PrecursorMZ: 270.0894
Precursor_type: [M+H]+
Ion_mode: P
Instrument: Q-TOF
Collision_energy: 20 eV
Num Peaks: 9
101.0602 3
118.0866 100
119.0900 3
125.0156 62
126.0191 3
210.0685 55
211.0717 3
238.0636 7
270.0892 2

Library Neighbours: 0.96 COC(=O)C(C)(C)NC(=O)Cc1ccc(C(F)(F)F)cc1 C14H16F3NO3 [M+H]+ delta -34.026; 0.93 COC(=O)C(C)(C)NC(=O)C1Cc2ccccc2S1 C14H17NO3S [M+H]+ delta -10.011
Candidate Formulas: C13H16ClNO3 (+0.9 ppm), C10H17ClFNO4 (-3.3 ppm), C9H17F2N3S2 (-4.0 ppm), C9H9F2N7O (-5.7 ppm); 24 CHNOPSFCl formulas within 10 ppm
Formula: C13H16ClNO3
Fragments: 210.0685 C11H13ClNO+; 125.0156 C7H6Cl+; 118.0866 C5H12NO2+
Smiles: COC(=O)C(C)(C)NC(=O)Cc1ccc(Cl)cc1
